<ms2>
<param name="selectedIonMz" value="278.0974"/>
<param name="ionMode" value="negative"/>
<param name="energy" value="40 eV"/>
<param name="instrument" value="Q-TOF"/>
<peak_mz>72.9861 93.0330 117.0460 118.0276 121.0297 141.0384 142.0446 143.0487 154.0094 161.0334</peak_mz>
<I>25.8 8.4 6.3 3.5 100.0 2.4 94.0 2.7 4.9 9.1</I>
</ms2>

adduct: [M-H]-
candidate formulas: C13H17N3O2S (+1.9 ppm), C12H22ClNO2S (-4.7 ppm), C9H17N3O7 (-7.1 ppm); 24 CHNOPSFCl formulas within 10 ppm
formula: C13H17N3O2S
groups: phenol, methoxy, benzene ring
smiles: CCCc1nnc(NCc2ccc(OC)c(O)c2)s1
